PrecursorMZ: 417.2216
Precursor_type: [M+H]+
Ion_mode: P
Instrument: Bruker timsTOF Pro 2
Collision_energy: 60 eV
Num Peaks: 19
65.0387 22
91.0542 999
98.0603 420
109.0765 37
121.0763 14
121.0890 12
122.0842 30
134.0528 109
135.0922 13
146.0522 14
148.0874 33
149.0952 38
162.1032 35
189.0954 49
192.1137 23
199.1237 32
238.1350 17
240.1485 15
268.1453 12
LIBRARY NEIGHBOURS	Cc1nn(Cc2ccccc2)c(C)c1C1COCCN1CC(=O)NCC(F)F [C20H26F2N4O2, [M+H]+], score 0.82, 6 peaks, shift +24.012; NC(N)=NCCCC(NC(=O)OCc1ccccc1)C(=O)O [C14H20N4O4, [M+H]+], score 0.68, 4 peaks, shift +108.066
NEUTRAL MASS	416.2136
FORMULA	C21H26F2N6O
FRAGMENTS	134.0528 C4H6F2N3+, 98.0603 C5H8NO+, 91.0542 C7H7+
DIAGNOSTIC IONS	91.0542 = benzyl/tropylium
NAME	3-(1-benzyl-3,5-dimethyl-1H-pyrazol-4-yl)-4-{[1-(2,2-difluoroethyl)-1H-1,2,4-triazol-5-yl]methyl}morpholine
SMILES	Cc1nn(Cc2ccccc2)c(C)c1C1COCCN1Cc1ncnn1CC(F)F
